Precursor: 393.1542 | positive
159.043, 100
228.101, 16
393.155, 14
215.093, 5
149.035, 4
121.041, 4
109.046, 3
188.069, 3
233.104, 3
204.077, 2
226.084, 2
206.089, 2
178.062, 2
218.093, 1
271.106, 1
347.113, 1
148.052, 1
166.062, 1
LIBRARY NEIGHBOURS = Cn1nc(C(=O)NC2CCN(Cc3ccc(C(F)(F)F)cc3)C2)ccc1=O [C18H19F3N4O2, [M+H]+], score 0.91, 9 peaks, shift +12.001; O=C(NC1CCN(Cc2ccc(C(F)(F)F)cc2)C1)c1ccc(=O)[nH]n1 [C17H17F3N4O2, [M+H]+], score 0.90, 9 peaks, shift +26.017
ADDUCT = [M+H]+
CANDIDATE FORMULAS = C19H19F3N4O2 (+2.3 ppm), C24H24O3S (+5.9 ppm), C17H18F6N4 (+8.6 ppm); 141 CHNOPSFCl formulas within 10 ppm
FORMULA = C19H19F3N4O2
SMILES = NC(=O)c1ccc(C(=O)NC2CCN(Cc3ccc(C(F)(F)F)cc3)C2)nc1
NAME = N2-(1-{[4-(trifluoromethyl)phenyl]methyl}pyrrolidin-3-yl)pyridine-2,5-dicarboxamide
INSTRUMENT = Bruker timsTOF Pro 2
COLLISION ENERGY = 40 eV
CCS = 196.9
